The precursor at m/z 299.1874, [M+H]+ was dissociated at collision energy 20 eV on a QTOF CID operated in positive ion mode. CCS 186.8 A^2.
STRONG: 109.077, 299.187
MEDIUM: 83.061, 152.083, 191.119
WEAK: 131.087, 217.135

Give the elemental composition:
C17H22N4O
Write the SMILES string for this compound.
CC(NC(=O)NC1CC(c2ccccc2)C1)c1cnn(C)c1
